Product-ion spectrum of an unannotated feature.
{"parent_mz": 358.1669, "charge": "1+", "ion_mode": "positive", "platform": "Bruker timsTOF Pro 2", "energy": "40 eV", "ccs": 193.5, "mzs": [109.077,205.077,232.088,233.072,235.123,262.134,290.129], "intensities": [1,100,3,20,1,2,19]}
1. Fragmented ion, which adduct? [M+H]+
2. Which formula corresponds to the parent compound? C21H19N5O
3. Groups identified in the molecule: amide, benzene ring, pyridine, pyrazole
4. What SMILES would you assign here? CC(Cn1cccn1)NC(=O)c1cc(-c2cccnc2)nc2ccccc12
